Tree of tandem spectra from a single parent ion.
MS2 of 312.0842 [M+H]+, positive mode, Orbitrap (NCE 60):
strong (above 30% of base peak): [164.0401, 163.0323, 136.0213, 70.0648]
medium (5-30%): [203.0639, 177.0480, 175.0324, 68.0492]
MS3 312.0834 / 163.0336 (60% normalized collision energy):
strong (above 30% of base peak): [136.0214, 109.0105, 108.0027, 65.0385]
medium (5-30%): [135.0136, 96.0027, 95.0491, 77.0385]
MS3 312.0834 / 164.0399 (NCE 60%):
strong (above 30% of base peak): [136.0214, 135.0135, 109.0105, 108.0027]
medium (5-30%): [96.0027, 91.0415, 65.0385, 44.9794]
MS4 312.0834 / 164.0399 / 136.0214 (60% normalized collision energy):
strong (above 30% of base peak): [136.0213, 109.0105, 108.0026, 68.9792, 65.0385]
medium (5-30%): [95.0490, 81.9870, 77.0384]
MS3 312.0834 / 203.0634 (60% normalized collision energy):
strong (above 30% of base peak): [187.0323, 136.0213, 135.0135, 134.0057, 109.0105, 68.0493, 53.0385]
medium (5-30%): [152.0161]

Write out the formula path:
C13H18N3O2S2+, minus C5H11NO2S gives C8H7N2S+
C13H18N3O2S2+, minus C5H10NO2S gives C8H8N2S+, minus CH2N gives C7H6NS+
C13H18N3O2S2+, minus C2H7NO2S gives C11H11N2S+
1. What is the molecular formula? C13H17N3O2S2
2. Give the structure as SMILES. CN(C1CCN(c2nc3ccccc3s2)C1)S(C)(=O)=O
